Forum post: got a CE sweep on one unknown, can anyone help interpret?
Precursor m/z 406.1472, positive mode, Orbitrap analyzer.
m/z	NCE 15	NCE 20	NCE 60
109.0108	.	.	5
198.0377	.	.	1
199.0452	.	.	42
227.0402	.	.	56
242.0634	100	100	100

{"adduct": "[M+H-H2O]+", "fragments": "242.0634 C14H12NOS+", "formula": "C24H25NO4S", "smiles": "COc1ccc(C(=O)CC(Sc2ccccc2N)c2ccc(OC)c(OC)c2)cc1"}
